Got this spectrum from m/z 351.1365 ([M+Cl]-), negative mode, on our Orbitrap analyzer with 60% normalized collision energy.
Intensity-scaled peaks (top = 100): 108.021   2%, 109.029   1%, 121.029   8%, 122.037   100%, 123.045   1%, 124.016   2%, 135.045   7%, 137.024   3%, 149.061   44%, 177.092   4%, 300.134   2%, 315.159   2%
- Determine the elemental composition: C19H24O4
- What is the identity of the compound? Heminordihydroguaiaretic acid
- What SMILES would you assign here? COc1cc(CC(C)C(C)Cc2ccc(O)c(O)c2)ccc1O
